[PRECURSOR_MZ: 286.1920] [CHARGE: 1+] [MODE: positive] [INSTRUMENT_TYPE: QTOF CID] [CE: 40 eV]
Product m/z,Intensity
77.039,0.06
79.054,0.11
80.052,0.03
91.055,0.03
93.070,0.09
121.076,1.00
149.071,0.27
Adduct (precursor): [M+H]+
Elemental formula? C17H23N3O
Can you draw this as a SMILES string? Cc1nccc(CCC(=O)N2CC3(CCC3)C2C2CC2)n1
Compound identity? 1-{1-cyclopropyl-2-azaspiro[3.3]heptan-2-yl}-3-(2-methylpyrimidin-4-yl)propan-1-one
